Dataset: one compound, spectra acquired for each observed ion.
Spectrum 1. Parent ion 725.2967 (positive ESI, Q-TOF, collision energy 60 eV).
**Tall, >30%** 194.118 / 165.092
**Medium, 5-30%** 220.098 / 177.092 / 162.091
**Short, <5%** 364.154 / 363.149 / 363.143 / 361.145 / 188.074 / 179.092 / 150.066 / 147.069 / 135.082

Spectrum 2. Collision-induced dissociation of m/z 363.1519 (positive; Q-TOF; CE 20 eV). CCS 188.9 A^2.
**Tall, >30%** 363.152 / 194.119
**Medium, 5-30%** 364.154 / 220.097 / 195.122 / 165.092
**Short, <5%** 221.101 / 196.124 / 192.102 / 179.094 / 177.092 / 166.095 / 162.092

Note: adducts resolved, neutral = 362.1447 from 725.2967 as [2M+H]+; 362.1446 from 363.1519 as [M+H]+.
What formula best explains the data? C19H20F2N2O3
Fragment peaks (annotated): from the [2M+H]+ precursor, 162.091 C10H12NO+
Compound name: N-[(2,5-difluorophenyl)methyl]-6,7-dimethoxy-1,2,3,4-tetrahydroisoquinoline-2-carboxamide
Propose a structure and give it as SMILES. COc1cc2c(cc1OC)CN(C(=O)NCc1cc(F)ccc1F)CC2
